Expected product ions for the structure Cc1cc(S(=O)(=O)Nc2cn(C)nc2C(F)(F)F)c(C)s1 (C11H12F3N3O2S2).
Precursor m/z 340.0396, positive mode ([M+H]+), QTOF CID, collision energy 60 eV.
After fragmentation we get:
over 30%	94.0404 [C4H4N3+]	144.0375	164.0439 [C5H5F3N3+]
5 to 30%	97.0137	98.0189	111.0270	114.0473	124.0290 [C5H3FN3+]	127.0551	202.0769	220.0349	221.0421
CCS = 170.9
